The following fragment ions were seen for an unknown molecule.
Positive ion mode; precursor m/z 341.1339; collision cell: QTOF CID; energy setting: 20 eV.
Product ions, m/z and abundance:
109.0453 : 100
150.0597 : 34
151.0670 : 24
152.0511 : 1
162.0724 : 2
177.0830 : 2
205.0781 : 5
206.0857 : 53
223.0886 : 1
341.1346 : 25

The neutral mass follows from [M+H]+ as 341.1339 - 1.0073 = 340.1266 Da.
Formula: C16H21FN2O3S, +2.7 ppm, RDBE 7 (one of 69 candidates at 10 ppm).
Fragment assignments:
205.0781 C11H10FN2O+, loss of C5H12O2S
151.0670 C8H8FN2+, loss of C8H14O3S
109.0453 C7H6F+, loss of C9H16N2O3S; fluorobenzyl
Rough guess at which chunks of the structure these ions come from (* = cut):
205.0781 *C(C)c1nc(Cc2ccc(F)cc2)no1
109.0453 *Cc1ccc(F)cc1
Formula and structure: C16H21FN2O3S; CC(C)CCS(=O)(=O)C(C)c1nc(Cc2ccc(F)cc2)no1
